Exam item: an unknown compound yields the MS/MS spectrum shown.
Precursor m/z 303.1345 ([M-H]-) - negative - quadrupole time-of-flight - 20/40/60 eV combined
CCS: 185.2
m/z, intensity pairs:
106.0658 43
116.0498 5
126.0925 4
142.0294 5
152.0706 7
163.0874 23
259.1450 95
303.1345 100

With [M-H]- as the ion type, we get M = 303.1345 + 1.0073 = 304.1418.
Within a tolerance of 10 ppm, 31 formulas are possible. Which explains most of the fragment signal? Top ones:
C10H21N6O3P +1.6 ppm, 97%
C16H20N2O4 -1.7 ppm, 96%
C9H17FN8O3 +3.3 ppm, 97%
Result: C16H20N2O4 (-1.7 ppm, RDBE 8). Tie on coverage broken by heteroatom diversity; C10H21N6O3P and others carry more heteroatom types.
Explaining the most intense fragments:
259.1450 C15H19N2O2-, loss of carbon dioxide (CO2)
163.0874 C9H11N2O-, loss of C7H8O3
152.0706 C8H10NO2-, loss of C8H9NO2
142.0294 C9H4NO-, loss of C7H15NO3
126.0925 C7H12NO-, loss of C9H7NO3
116.0498 C8H6N-, loss of C8H13NO4
106.0658 C7H8N-, loss of C9H11NO4
Fragment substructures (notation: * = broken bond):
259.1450 *c1cc(C)cc(NC(=O)CN2CCCCCC2=O)c1
126.0925 *CN1CCCCCC1=O
106.0658 *Nc1cc(*)cc(C)c1
This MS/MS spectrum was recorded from Cc1cc(NC(=O)CN2CCCCCC2=O)cc(C(=O)O)c1, which has the formula C16H20N2O4.
